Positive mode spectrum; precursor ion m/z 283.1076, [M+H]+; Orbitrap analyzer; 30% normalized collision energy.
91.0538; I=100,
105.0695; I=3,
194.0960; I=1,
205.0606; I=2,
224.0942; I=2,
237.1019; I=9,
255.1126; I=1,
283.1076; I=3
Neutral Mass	282.1004
Formula	C16H14N2O3
Class	Indazoles
Groups	carboxylic acid, benzene ring, pyrazole
Smiles	O(CC(=O)O)c1nn(Cc2ccccc2)c2ccccc12
Name	bendazac
